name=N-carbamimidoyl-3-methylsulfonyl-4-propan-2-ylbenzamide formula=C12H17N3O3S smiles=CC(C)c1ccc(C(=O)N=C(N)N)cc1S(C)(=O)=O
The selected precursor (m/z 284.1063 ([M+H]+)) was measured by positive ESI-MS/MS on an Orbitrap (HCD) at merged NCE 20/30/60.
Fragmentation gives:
DOMINANT (over 30%) at m/z 225.058	284.107.
INTERMEDIATE (5 to 30%) at m/z 61.040	91.054	115.054	117.070	131.049	242.085.
MINOR (up to 5%) at m/z 105.070	106.077	118.077	119.049	133.064	134.072	145.064	164.029.
